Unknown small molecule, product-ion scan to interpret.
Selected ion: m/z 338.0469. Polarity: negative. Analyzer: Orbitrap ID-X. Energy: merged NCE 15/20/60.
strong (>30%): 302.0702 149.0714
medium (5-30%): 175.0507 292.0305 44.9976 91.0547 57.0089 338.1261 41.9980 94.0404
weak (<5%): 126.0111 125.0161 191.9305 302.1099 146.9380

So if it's [M+Cl]-, the molecule itself is 338.0469 - 34.9694 = 303.0775 Da.
Mass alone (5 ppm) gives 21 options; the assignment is C15H14ClN3O2, error +0.1 ppm, RDBE 10.
Subformula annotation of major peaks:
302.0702 C15H13ClN3O2-, loss of hydrogen chloride (ClH)
175.0507 C9H7N2O2-, loss of C6H7Cl2N
149.0714 C8H9N2O-, loss of C7H5Cl2NO
91.0547 C7H7-, loss of C8H7Cl2N3O2
57.0089 CHN2O-, loss of C14H13Cl2NO
The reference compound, C(=O)(NNC(=O)Cc1ccccc1)Nc1cccc(Cl)c1, has the formula C15H14ClN3O2.
